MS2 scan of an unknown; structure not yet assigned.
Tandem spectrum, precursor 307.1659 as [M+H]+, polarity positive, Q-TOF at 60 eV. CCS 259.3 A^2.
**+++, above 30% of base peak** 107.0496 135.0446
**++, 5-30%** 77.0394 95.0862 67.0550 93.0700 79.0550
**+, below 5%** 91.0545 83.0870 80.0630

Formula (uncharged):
C16H22N2O4
What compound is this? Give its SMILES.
CCC1CC(NC(=O)NCc2ccc(C(=O)O)cc2)CCO1
